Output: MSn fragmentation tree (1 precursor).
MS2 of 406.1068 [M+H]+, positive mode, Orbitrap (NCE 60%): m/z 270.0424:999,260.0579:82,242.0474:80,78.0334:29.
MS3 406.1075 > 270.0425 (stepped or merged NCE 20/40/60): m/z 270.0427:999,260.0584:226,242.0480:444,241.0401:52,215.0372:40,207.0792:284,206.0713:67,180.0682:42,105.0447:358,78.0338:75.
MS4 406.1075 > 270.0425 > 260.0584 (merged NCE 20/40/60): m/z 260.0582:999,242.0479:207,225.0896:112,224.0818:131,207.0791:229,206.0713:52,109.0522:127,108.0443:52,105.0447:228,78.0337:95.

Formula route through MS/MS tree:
C21H17ClN5O2+ -(C7H8N2O)-> C14H9ClN3O+
FORMULA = C21H16ClN5O2
NAME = 4-{2-[(4-CHLOROPHENYL)AMINO]-1H-1,3-BENZODIAZOLE-5-CARBONYL}-N-METHYLPYRIDINE-2-CARBOXAMIDE
SMILES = c1c(C(=O)c2ccc3nc(Nc4ccc(Cl)cc4)[nH]c3c2)ccnc1C(=O)NC
